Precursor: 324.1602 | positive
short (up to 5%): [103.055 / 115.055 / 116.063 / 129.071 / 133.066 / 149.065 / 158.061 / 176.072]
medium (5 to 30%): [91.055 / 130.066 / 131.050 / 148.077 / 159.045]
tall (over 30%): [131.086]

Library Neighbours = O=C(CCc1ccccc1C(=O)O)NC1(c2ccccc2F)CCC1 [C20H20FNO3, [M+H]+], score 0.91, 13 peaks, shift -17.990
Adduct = [M+H]+
Neutral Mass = 323.1521
Candidate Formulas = C20H21NO3 (+2.4 ppm), C10H22FN7O2S (-3.2 ppm), C15H21F4NO2 (+6.4 ppm); 33 CHNOPSFCl formulas within 10 ppm
Formula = C20H21NO3
Fragments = 159.045 C10H7O2+; 148.077 C9H10NO+; 131.086 C10H11+; 131.050 C9H7O+; 130.066 C9H8N+; 129.071 C10H9+; 103.055 C8H7+; 91.055 C7H7+
Groups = carboxylic acid, amide, benzene ring
Smiles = CC1Cc2ccccc2C1NC(=O)CCc1ccccc1C(=O)O
Instrument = Bruker timsTOF Pro 2
Collision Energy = 40 eV
Ccs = 178.5
